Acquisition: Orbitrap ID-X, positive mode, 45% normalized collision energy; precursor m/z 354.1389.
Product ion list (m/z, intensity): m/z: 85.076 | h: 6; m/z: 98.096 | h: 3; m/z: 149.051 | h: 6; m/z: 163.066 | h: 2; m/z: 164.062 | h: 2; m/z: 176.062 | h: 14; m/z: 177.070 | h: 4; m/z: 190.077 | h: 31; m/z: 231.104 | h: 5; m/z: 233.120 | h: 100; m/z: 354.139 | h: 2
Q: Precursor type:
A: [M+H]+
Q: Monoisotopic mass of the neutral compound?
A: 353.1322
Q: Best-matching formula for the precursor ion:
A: C15H21FN5O2S+
Q: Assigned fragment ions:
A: 233.120 C12H14FN4+; 190.077 C10H9FN3+; 176.062 C9H7FN3+; 149.051 C8H6FN2+; 85.076 C4H9N2+
Q: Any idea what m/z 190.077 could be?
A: C10H9FN3+
Q: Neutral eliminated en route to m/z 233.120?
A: C3H7NO2S
Q: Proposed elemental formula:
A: C15H20FN5O2S
Q: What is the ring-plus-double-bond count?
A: 8
Q: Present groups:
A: aniline nitrogen; sulfonamide; benzene ring; piperazine; pyrimidine; aryl fluoride
Q: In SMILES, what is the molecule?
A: CC(C)NS(=O)(=O)N1CCN(c2ncnc3c(F)cccc23)CC1
